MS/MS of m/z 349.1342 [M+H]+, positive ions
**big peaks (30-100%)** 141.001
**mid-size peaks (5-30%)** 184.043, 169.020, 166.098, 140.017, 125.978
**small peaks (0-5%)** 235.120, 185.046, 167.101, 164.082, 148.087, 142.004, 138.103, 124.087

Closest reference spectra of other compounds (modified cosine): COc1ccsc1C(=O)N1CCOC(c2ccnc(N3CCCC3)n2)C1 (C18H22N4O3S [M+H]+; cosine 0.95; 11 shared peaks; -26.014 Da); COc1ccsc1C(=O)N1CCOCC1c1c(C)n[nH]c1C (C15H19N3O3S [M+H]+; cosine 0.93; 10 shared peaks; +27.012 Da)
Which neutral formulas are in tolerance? C12H23ClF2N2O5 (+1.6 ppm), C16H20N4O3S (+3.8 ppm), C15H25ClF4S (-9.3 ppm); 85 CHNOPSFCl formulas within 10 ppm
Formula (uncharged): C16H20N4O3S
Give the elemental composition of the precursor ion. C16H21N4O3S+
Structural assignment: COc1ccsc1C(=O)N1CCOC(c2ccnc(N(C)C)n2)C1
Instrument: Bruker timsTOF Pro 2
Which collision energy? 40 eV
CCS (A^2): 178.8
